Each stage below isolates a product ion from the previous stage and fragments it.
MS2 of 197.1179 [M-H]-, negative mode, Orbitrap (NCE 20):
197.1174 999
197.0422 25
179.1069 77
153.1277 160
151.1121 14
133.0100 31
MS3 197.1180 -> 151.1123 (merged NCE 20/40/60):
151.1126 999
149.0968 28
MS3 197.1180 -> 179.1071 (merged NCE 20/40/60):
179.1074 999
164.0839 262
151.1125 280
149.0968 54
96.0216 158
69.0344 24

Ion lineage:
C11H17O3- -(CH2O2)-> C10H15O-
C11H17O3- -(H2O)-> C11H15O2-
1. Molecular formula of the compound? C11H18O3
2. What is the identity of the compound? 3-cyclohexyl-3-hydroxycyclobutane-1-carboxylic acid
3. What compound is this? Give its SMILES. O=C(O)C1CC(O)(C2CCCCC2)C1
